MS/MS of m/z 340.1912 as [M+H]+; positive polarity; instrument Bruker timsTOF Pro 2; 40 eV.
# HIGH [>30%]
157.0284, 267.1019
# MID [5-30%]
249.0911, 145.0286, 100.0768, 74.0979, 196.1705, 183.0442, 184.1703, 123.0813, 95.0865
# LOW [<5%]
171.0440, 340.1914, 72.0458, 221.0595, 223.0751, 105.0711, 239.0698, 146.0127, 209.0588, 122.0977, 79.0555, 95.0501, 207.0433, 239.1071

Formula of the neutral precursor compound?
C16H26ClN5O
Proposed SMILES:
CCN(CC)C(=O)CCC1CCN(c2ncnc(N)c2Cl)CC1
Name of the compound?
3-[1-(6-amino-5-chloropyrimidin-4-yl)piperidin-4-yl]-N,N-diethylpropanamide
